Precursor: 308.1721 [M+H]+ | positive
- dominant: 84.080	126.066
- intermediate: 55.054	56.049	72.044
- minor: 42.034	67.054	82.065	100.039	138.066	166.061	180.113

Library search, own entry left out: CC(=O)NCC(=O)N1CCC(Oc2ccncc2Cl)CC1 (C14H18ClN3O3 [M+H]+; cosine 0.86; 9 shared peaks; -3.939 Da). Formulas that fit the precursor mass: C14H21N5O3 (+1.3 ppm), C12H23F2N5S (+2.0 ppm), C14H29NO2S2 (+2.8 ppm), C9H22ClN9O (+4.0 ppm), C13H26ClN3O3 (-4.7 ppm); 7 CHNOPSFCl formulas within 5 ppm. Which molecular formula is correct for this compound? C14H21N5O3. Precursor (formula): C14H22N5O3+. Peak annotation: 126.066 C5H8N3O+, 84.080 C5H10N+, 72.044 C3H6NO+, 56.049 C3H6N+, 55.054 C4H7+. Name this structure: N-(2-{4-[(3-METHOXYPYRAZIN-2-YL)AMINO]PIPERIDIN-1-YL}-2-OXOETHYL)ACETAMIDE. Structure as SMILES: COc1nccnc1NC1CCN(C(=O)CNC(C)=O)CC1. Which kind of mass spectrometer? Orbitrap ID-X. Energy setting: 60% (normalized).
